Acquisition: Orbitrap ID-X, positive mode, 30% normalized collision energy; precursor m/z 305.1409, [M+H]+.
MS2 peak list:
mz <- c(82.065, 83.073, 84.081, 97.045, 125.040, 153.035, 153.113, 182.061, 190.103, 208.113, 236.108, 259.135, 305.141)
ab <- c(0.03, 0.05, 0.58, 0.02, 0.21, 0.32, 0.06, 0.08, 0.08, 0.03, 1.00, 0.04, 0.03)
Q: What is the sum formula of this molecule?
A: C15H17FN4O2
Q: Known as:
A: 2-(2-fluorophenyl)-2-[3-(1H-1,2,4-triazol-1-yl)piperidin-1-yl]acetic acid
Q: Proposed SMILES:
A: c1ncnn1C1CCCN(C(C(=O)O)c2ccccc2F)C1
